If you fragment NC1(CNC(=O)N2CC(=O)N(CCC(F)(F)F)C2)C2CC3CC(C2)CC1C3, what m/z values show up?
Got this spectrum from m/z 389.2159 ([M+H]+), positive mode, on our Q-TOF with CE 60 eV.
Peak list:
#|mass/charge|intensity
1|85.0403|3
2|91.0546|4
3|93.0700|3
4|105.0703|3
5|106.0468|4
6|114.0530|3
7|119.0859|4
8|126.0529|100
9|135.1172|8
10|176.1439|2
11|183.0746|5
12|190.1230|3
13|219.1498|7
14|231.1501|2
Collision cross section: 194.1
